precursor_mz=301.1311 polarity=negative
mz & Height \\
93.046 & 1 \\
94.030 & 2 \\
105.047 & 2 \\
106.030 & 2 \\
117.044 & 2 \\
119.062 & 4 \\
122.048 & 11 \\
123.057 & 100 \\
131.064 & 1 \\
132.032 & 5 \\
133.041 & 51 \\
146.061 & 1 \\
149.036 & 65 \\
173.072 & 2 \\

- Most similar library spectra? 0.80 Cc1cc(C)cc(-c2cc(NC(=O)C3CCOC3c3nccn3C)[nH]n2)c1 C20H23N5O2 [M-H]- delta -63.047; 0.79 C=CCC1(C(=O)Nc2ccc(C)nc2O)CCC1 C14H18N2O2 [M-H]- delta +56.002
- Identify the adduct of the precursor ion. [M-H]-
- What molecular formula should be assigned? C15H18N4O3
- Structure, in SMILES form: Cc1ccc(O)c(NC(=O)C2CCOC2c2ccnn2C)n1
- Assigned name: (2R,3R)-N-(3-hydroxy-6-methylpyridin-2-yl)-2-(1-methyl-1H-pyrazol-5-yl)oxolane-3-carboxamide
- MS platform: Bruker timsTOF Pro 2
- Collision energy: 60 eV
- Collision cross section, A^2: 170.7
